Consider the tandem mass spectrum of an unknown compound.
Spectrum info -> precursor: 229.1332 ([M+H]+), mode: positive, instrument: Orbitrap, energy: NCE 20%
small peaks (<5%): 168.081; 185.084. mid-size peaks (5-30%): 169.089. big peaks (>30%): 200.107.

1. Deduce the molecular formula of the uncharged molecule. C14H16N2O
2. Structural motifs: methoxy, secondary amine, benzene ring, indole
3. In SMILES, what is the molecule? COc1ccc2[nH]cc(C3=CCNCC3)c2c1
